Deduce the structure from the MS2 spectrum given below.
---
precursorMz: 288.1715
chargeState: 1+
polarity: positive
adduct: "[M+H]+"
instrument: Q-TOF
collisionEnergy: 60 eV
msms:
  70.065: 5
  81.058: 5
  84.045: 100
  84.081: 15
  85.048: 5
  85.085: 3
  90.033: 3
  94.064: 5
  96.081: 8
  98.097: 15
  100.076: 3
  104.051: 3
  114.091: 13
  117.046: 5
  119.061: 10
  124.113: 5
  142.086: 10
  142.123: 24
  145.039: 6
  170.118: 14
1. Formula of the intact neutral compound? C16H21N3O2
2. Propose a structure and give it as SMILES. CC1CN(C(=O)CCn2cnc3ccccc32)CC(C)O1
3. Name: 3-(1H-1,3-benzodiazol-1-yl)-1-(2,6-dimethylmorpholin-4-yl)propan-1-one
